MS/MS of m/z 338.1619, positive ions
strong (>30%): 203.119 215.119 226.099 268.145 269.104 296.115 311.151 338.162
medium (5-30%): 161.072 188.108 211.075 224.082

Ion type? [M+H]+. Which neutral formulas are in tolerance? C18H19N5O2 (+2.2 ppm), C18H27NOS2 (+3.6 ppm), C10H23F4N5OS (-3.9 ppm), C13H19F4N5O (+6.1 ppm); 37 CHNOPSFCl formulas within 10 ppm. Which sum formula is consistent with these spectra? C18H19N5O2. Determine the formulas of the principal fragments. 296.115 C15H14N5O2+, 224.082 C13H10N3O+, 203.119 C12H15N2O+. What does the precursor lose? C3H6 (propene) to 296.115. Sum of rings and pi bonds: 12. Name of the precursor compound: 6-({3-methyl-[1,2]oxazolo[5,4-d]pyrimidin-4-yl}amino)-1-propyl-1,2,3,4-tetrahydroquinolin-2-one. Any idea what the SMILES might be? CCCN1C(=O)CCc2cc(Nc3ncnc4onc(C)c34)ccc21. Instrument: Bruker timsTOF Pro 2. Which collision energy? 40 eV. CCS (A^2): 189.2.
